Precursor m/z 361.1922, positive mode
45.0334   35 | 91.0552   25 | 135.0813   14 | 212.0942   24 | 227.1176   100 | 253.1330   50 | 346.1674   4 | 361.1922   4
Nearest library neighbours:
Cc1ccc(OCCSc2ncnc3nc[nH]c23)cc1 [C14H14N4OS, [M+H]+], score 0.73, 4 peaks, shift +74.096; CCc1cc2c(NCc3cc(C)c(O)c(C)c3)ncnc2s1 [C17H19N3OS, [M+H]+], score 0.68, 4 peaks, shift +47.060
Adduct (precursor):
[M+H]+
Exact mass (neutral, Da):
360.1849
Candidate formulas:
C20H25FN2O3 (0.0 ppm), C18H27F3N2S (+0.6 ppm), C14H26FN6O2P (+2.9 ppm); 28 CHNOPSFCl formulas within 5 ppm
Give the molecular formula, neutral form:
C20H25FN2O3
Determine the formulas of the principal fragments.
346.1674 C19H23FN2O3+; 253.1330 C16H17N2O+; 227.1176 C14H15N2O+; 212.0942 C13H12N2O+; 135.0813 C6H12FO2+; 91.0552 C4H8FO+; 45.0334 C2H5O+
Which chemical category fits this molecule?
Benzenoids > Benzene and substituted derivatives > Styrenes
Structure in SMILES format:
CNc1ccc(C=Cc2ccc(OCCOCCOCCF)nc2)cc1
Assigned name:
Flobetapir
MS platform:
Orbitrap ID-X
Energy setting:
NCE 30
